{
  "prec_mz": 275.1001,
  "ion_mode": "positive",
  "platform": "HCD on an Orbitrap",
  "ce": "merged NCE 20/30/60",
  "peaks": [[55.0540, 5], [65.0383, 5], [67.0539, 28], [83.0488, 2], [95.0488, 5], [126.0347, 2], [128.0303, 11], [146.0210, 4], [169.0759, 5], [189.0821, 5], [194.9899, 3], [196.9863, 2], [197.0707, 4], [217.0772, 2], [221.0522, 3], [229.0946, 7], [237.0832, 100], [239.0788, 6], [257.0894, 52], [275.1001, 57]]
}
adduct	[M+H]+
neutral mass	274.0929
formula	C12H13F3N2O2
precursor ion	C12H14F3N2O2+
fragments	257.0894 C12H12F3N2O+, 237.0832 C12H11F2N2O+, 67.0539 C5H7+
smiles	CC1CN(c2ncccc2C(F)(F)F)CC1C(=O)O
